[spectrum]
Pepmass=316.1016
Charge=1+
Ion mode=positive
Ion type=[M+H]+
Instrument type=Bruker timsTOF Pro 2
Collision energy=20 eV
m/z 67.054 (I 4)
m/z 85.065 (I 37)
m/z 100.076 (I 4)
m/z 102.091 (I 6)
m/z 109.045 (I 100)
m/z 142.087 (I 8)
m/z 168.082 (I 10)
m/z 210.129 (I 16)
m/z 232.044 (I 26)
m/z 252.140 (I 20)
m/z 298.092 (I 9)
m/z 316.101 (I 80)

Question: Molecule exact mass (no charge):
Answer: 315.0941
Question: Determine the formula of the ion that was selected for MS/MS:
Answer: C14H19FNO4S+
Question: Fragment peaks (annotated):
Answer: 298.092 C14H17FNO3S+; 232.044 C9H11FNO3S+; 142.087 C7H12NO2+; 109.045 C7H6F+; 85.065 C5H9O+
Question: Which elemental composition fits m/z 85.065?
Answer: C5H9O+
Question: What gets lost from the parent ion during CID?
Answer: H2O (water) to 298.092
Question: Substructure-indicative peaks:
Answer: 109.045 = fluorobenzyl
Question: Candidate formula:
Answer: C14H18FNO4S
Question: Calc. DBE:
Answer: 6
Question: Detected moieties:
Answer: amide; benzene ring; aryl fluoride
Question: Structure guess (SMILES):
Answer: O=C(CS(=O)(=O)Cc1cccc(F)c1)NCC1CCCO1
